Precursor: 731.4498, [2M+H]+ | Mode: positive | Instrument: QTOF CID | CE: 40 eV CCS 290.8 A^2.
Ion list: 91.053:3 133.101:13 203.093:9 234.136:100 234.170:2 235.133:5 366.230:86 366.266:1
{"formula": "C21H27N5O", "precursor_ion": "C42H55N10O2+", "diagnostic_ions": "91.053 = benzyl/tropylium", "rdbe": "11", "smiles": "Cc1nn(C)c(C)c1-c1cc(C(=O)N(C)C(c2ccccc2)C(C)C)[nH]n1"}
